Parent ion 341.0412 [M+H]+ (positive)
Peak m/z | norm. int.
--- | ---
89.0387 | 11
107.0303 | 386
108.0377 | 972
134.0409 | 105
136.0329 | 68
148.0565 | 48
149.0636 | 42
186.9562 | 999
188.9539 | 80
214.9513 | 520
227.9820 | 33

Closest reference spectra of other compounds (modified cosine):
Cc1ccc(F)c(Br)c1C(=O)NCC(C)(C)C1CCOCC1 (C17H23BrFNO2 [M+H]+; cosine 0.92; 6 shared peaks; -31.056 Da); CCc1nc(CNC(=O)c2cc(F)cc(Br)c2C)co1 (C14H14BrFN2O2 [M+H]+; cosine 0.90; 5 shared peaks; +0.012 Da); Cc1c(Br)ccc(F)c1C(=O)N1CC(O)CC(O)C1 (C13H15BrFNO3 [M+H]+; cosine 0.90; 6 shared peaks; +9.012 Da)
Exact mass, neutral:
340.0335
What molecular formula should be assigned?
C13H14BrFN4O
Composition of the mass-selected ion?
C13H15BrFN4O+
Fragment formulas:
227.9820 C9H8BrFN+, 214.9513 C8H5BrFO+, 186.9562 C7H5BrF+, 149.0636 C9H8FN+, 148.0565 C9H7FN+, 134.0409 C8H5FN+, 108.0377 C7H5F+, 107.0303 C7H4F+
Rings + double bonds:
8
Which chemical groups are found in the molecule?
amide; benzene ring; aryl fluoride; aryl bromide
Give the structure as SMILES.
C(c1cn(C)nn1)N(C)C(=O)c1c(F)ccc(Br)c1C
Title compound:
3-bromo-6-fluoro-N,2-dimethyl-N-[(1-methyl-1H-1,2,3-triazol-4-yl)methyl]benzamide
Instrument:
Bruker timsTOF Pro 2
CE:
60 eV
Collision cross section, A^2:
167.7
